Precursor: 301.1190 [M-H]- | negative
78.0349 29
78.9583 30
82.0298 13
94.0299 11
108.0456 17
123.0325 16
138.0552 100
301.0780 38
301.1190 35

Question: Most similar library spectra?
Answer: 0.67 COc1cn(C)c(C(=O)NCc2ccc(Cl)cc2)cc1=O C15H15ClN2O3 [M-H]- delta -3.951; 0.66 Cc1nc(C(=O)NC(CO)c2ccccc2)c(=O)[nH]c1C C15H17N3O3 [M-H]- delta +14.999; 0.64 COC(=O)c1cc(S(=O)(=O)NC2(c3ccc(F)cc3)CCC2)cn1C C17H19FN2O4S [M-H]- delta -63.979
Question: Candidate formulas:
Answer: C16H18N2O4 (-1.3 ppm), C12H22F3O3P (+1.4 ppm), C10H19N6O3P (+2.2 ppm), C9H15FN8O3 (+3.8 ppm); 18 CHNOPSFCl formulas within 5 ppm
Question: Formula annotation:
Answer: C16H18N2O4
Question: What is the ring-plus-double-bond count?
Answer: 9
Question: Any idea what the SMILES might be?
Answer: COc1ccccc1CNC(=O)c1cc(=O)c(OC)cn1C
Question: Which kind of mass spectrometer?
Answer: Orbitrap ID-X, MSn scans merged into one pseudo-MS2
Question: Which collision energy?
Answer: merged NCE 20/30/40/60
